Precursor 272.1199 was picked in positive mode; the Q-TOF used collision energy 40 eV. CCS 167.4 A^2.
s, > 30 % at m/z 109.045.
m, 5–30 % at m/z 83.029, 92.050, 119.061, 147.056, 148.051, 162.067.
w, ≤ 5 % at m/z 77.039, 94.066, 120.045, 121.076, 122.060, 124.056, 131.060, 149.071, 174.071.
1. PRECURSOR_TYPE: [M+H]+
2. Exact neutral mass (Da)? 271.1121
3. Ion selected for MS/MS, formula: C15H15FN3O+
4. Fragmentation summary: 162.067 C8H8N3O+; 149.071 C8H9N2O+; 148.051 C7H6N3O+; 147.056 C8H7N2O+; 131.060 C8H7N2+; 121.076 C7H9N2+; 119.061 C7H7N2+; 109.045 C7H6F+
5. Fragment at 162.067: C8H8N3O+
6. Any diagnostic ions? 109.045 = fluorobenzyl
7. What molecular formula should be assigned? C15H14FN3O
8. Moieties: amide, benzene ring, pyrimidine, aryl fluoride
9. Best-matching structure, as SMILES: O=C(NCc1ccc(F)cc1)c1cncnc1C1CC1
10. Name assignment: 4-cyclopropyl-N-[(4-fluorophenyl)methyl]pyrimidine-5-carboxamide
